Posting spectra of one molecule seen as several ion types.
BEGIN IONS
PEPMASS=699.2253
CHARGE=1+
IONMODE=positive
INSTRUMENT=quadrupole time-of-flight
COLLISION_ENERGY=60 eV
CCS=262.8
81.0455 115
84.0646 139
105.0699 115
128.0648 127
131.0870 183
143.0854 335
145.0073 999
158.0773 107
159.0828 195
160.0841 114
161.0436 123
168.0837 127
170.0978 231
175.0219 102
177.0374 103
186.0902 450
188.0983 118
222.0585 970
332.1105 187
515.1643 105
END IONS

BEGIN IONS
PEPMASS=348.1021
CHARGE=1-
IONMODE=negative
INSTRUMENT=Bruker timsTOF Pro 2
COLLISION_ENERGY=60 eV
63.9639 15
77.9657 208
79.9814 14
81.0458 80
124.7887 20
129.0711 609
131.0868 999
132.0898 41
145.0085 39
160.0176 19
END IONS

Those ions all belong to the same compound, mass 349.1090 from 699.2253 as [2M+H]+, 349.1094 from 348.1021 as [M-H]-.
{"formula": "C16H19N3O4S", "fragments": "from the [M-H]- precursor, 145.0085 C4H5N2O2S-; 131.0868 C10H11-; 129.0711 C10H9-; 81.0458 C4H5N2-; 77.9657 NO2S-", "name": "rac-(3R,4S)-1-[(1-methyl-1H-pyrazol-4-yl)sulfonyl]-4-(3-methylphenyl)pyrrolidine-3-carboxylic acid", "smiles": "Cc1cccc(C2CN(S(=O)(=O)c3cnn(C)c3)CC2C(=O)O)c1"}
